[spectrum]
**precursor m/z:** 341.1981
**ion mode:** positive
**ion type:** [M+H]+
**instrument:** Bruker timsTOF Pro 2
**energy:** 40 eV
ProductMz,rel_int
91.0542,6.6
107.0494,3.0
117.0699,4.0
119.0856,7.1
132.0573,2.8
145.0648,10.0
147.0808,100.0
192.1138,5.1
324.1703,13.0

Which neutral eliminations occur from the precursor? H3N (ammonia) to 324.1703. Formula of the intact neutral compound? C19H24N4O2. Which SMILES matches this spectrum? NC(=O)c1cc(C2CCCN(CCc3ccc4c(c3)CCO4)C2)n[nH]1. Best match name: 3-{1-[2-(2,3-dihydro-1-benzofuran-5-yl)ethyl]piperidin-3-yl}-1H-pyrazole-5-carboxamide.
